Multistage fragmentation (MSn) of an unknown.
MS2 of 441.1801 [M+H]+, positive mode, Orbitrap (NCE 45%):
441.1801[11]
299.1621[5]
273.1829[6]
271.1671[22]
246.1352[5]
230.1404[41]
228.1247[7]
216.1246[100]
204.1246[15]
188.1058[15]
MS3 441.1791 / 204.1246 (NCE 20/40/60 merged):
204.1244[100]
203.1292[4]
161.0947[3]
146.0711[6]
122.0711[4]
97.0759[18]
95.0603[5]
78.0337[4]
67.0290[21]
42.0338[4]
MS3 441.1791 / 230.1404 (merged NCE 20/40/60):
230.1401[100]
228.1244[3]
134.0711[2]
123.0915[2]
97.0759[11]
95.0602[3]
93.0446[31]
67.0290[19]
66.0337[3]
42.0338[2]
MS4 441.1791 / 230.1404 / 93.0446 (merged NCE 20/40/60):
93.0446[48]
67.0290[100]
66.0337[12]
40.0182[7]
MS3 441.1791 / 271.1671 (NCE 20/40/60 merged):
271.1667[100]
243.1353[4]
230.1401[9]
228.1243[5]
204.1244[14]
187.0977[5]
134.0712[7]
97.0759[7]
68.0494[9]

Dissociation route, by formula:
C22H26ClN6O2+, minus C12H12ClNO2 gives C10H14N5+
C22H26ClN6O2+, minus C10H10ClNO2 gives C12H16N5+, minus C7H11N3 gives C5H5N2+
C22H26ClN6O2+, minus C8H7ClO2 gives C14H19N6+
What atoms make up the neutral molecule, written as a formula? C22H25ClN6O2
In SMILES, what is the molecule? c1(N2CCN(C(=O)COc3ccc(Cl)cc3)CC2)cc(-n2nc(C)cc2C)nc(C)n1
